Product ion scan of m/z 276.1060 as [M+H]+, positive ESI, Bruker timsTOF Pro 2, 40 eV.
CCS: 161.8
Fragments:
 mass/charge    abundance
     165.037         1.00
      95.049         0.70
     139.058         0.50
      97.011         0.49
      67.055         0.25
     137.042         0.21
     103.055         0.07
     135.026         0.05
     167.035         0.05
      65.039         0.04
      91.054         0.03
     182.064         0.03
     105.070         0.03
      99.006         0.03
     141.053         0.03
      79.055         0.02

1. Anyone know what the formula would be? C15H17NO2S
2. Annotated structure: c1sc2c(c1C(=O)NCCc1ccco1)CCCC2
